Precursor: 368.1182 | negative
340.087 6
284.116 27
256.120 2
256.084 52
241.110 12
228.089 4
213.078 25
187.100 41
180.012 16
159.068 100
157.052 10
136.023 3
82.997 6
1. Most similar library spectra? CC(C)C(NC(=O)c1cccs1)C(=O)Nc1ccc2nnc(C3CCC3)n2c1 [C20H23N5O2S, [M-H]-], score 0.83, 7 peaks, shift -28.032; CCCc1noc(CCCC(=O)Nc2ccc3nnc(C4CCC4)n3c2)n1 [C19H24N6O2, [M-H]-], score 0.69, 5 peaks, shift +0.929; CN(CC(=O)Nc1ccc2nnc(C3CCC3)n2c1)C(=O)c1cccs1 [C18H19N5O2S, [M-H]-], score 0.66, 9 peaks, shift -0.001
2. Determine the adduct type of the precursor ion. [M-H]-
3. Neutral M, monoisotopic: 369.1259
4. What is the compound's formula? C18H19N5O2S
5. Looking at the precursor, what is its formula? C18H18N5O2S-
6. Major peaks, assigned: 256.084 C12H10N5O2-; 187.100 C10H11N4-; 159.068 C8H7N4-
7. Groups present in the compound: amide, pyridine, thiophene
8. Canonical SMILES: CC(NC(=O)c1cccs1)C(=O)Nc1ccc2nnc(C3CCC3)n2c1
9. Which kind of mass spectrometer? Bruker timsTOF Pro 2
10. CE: 40 eV
11. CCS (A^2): 196.7
